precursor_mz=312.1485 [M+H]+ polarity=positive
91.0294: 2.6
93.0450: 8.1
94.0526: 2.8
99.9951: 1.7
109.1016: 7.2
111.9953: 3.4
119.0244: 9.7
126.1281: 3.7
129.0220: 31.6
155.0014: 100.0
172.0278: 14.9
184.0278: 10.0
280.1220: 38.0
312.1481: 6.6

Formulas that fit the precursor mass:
C11H15F2N9 (-2.0 ppm), C14H27Cl2NO2 (-2.1 ppm), C15H22ClN3O2 (+3.8 ppm), C8H19ClFN9O (+8.7 ppm), C20H22ClN (-9.2 ppm); 28 CHNOPSFCl formulas within 10 ppm
What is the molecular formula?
C15H22ClN3O2
Which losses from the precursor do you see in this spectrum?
CH4O (methanol) to 280.1220
Please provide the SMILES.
COC1CCC(CCNC(=O)Nc2cncc(Cl)c2)CC1
Which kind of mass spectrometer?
Bruker timsTOF Pro 2
Which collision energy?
stepped 20/40/60 eV
CCS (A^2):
187.4
